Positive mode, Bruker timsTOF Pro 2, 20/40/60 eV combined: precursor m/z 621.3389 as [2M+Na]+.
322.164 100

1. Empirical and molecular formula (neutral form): C16H21N5O
2. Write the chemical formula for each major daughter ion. 322.164 C16H21N5NaO+
